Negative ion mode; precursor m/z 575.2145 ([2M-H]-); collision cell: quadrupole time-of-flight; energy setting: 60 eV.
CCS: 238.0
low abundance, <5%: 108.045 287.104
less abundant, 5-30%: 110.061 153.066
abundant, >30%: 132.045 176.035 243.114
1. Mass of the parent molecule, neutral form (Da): 288.1110
2. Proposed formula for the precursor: C30H31N4O8-
3. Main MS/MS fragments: 287.104 C15H15N2O4-, 243.114 C14H15N2O2-, 176.035 C9H6NO3-, 153.066 C7H9N2O2-, 132.045 C8H6NO-, 110.061 C6H8NO-, 108.045 C6H6NO-
4. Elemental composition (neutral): C15H16N2O4
5. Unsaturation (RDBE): 9
6. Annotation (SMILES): Cc1ccc(NC(=O)C2(C#N)CCOCC2)cc1C(=O)O
